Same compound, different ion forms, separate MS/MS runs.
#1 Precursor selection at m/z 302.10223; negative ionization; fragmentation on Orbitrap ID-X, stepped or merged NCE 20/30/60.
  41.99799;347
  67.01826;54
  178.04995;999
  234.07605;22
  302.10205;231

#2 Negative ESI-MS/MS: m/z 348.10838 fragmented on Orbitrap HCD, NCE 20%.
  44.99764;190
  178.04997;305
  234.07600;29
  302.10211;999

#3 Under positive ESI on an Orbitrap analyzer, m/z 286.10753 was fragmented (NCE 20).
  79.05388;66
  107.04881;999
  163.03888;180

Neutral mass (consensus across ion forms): 303.1095 from 302.10223 as [M-H]-; 303.1102 from 348.10838 as [M+HCOO]-; 303.1108 from 286.10753 as [M+H-H2O]+
Formula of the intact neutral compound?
C16H17NO5
Which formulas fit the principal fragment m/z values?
from the [M+HCOO]- precursor, 302.10211 C16H16NO5-, 44.99764 CHO2-
Structural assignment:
COC(=O)c1ccc(C(=O)NCCC(O)c2ccco2)cc1
